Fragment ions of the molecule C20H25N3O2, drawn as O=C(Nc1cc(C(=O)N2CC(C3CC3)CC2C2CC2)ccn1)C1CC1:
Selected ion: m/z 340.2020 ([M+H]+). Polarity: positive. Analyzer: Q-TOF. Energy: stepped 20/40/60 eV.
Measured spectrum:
High: 340.2040 [C20H26N3O2+]
Mid: 272.1770 [C16H22N3O+] / 189.0668 [C10H9N2O2+] / 94.0531 [C5H6N2+]
Low: 322.1927 [C20H24N3O+] / 312.2084 [C19H26N3O+] / 298.1564 [C17H20N3O2+] / 244.1815 [C15H22N3+] / 218.0931 [C11H12N3O2+] / 204.1141 [C11H14N3O+] / 161.0719 [C9H9N2O+] / 138.0670 / 121.0404 [C6H5N2O+] / 95.0614 [C5H7N2+]
CCS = 194.0
